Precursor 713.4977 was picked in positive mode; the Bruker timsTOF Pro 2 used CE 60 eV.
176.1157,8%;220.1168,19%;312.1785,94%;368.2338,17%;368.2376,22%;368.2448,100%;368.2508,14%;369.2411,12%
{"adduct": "[2M+Na]+", "neutral_mass": "345.2529", "formula": "C19H31N5O", "rdbe": "7", "name": "N-[(1-tert-butyl-1H-1,2,4-triazol-5-yl)methyl]-1-{spiro[2.3]hexane-1-carbonyl}piperidin-4-amine", "smiles": "CC(C)(C)n1ncnc1CNC1CCN(C(=O)C2CC23CCC3)CC1"}
